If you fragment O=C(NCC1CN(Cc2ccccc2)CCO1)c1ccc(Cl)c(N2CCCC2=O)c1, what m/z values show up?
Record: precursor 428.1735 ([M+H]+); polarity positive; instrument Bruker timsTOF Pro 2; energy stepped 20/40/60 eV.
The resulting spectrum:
**moderate** 222.0323 [C11H9ClNO2+] 158.0608 [C10H8NO+] 98.0604 [C5H8NO+] 186.0555 [C11H8NO2+] 190.1234 [C12H16NO+]
**intense** 91.0544 [C7H7+] 428.1744 [C23H27ClN3O3+]
Ion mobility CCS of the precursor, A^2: 193.6
